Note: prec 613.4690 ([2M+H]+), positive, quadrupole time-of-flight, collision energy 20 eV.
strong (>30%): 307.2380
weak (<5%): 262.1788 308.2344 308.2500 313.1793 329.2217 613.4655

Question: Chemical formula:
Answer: C18H30N2O2
Question: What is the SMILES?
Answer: C(C(=O)NCC)C12CC3CC(C1)CC(CC(=O)NCC)(C3)C2
